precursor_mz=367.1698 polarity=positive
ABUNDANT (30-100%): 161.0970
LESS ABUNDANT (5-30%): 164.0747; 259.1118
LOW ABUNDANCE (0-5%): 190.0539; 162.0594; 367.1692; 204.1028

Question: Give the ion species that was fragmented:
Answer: [M+H]+
Question: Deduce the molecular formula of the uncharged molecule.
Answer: C18H26N2O4S
Question: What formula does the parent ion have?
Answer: C18H27N2O4S+
Question: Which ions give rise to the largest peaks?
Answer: 259.1118 C11H19N2O3S+; 190.0539 C7H12NO3S+; 164.0747 C6H14NO2S+; 161.0970 C11H13O+
Question: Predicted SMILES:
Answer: C1CC1N(CCS(C)(=O)=O)C(=O)NC(c1ccc(OC)cc1)C1CC1
Question: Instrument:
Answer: Bruker timsTOF Pro 2
Question: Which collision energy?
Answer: 20 eV
Question: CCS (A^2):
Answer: 185.5
